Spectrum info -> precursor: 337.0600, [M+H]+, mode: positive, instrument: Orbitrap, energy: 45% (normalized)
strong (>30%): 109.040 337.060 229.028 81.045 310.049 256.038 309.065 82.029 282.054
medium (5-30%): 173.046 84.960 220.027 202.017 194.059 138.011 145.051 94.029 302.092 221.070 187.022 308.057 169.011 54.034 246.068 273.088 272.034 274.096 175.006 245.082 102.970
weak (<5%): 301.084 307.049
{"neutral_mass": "336.0526", "formula": "C16H9ClN6O", "precursor_ion": "C16H10ClN6O+", "smiles": "Clc1ccccc1-n1ncc2c1ncn1nc(-c3ccco3)nc21"}
